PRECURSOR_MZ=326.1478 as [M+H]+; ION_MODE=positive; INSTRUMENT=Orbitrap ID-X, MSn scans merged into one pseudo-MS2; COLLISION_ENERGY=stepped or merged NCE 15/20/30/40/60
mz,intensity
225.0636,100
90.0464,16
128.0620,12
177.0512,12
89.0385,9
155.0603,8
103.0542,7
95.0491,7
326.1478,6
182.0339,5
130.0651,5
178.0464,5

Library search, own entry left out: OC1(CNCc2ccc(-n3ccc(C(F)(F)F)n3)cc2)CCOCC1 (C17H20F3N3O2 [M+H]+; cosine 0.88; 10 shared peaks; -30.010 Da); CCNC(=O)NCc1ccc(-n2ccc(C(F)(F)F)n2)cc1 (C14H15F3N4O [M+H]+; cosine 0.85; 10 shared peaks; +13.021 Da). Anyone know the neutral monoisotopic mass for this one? 325.1402. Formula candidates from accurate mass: C16H18F3N3O (+1.0 ppm), C14H15N9O (+1.7 ppm), C13H28ClN3S2 (-2.4 ppm), C13H20ClN7O (-3.9 ppm), C12H25FN3O2PS (+5.0 ppm); 21 CHNOPSFCl formulas within 5 ppm. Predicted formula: C16H18F3N3O. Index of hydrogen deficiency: 8. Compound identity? N-({4-[3-(trifluoromethyl)-1H-pyrazol-1-yl]phenyl}methyl)oxan-4-amine. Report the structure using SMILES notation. c1(-n2ccc(C(F)(F)F)n2)ccc(CNC2CCOCC2)cc1.
